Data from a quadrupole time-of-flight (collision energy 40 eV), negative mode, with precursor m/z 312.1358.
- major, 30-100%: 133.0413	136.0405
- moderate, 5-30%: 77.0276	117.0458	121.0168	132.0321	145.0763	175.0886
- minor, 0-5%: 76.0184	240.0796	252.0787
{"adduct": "[M-H]-", "candidate_formulas": "C17H19N3O3 (+1.4 ppm), C11H20N7O2P (+4.7 ppm), C17H22ClF2N (+7.0 ppm); 35 CHNOPSFCl formulas within 10 ppm", "formula": "C17H19N3O3", "fragments": "175.0886 C10H11N2O-; 136.0405 C7H6NO2-; 133.0413 C7H5N2O-", "smiles": "CCCNc1ccccc1NC(=O)c1ccc(C(=O)OC)nc1", "name": "methyl 5-{[2-(propylamino)phenyl]carbamoyl}pyridine-2-carboxylate"}
